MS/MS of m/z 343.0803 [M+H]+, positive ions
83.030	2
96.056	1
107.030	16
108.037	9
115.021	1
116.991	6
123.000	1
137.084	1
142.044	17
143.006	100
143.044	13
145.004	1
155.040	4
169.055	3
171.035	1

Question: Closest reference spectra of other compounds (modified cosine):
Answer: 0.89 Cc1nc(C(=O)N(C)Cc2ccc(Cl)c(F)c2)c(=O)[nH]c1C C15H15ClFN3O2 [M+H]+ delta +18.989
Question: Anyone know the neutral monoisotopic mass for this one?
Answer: 342.0717
Question: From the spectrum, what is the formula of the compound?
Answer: C14H16ClFN4OS
Question: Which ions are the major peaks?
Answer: 143.006 C7H5ClF+, 108.037 C7H5F+, 107.030 C7H4F+
Question: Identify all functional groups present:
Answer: thioether, benzene ring, morpholine, aryl fluoride, aryl chloride
Question: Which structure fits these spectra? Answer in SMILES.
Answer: Cn1c(SCc2c(F)cccc2Cl)nnc1N1CCOCC1
Question: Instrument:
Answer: Bruker timsTOF Pro 2
Question: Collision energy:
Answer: 60 eV
Question: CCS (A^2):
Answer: 172.5
